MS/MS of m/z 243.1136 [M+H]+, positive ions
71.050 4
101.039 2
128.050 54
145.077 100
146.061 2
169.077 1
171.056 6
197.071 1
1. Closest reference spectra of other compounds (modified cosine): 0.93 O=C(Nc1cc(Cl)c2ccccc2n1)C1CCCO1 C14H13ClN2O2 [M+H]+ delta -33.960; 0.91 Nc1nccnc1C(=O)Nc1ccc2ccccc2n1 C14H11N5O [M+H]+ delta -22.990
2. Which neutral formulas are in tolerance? C9H17F3N2S (-0.5 ppm), C11H15FN2O3 (-1.4 ppm), C14H14N2O2 (+3.3 ppm), C13H19ClO2 (-4.3 ppm), C9H15ClN6 (+6.8 ppm); 17 CHNOPSFCl formulas within 10 ppm
3. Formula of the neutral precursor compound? C14H14N2O2
4. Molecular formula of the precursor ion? C14H15N2O2+
5. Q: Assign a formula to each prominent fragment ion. 171.056 C10H7N2O+; 145.077 C9H9N2+; 128.050 C9H6N+; 71.050 C4H7O+
6. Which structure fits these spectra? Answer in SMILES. O=C(Nc1ccc2ccccc2n1)C1CCCO1
7. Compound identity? N-(quinolin-2-yl)oxolane-2-carboxamide
8. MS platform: Bruker timsTOF Pro 2
9. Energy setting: 40 eV
10. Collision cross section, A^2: 153.0
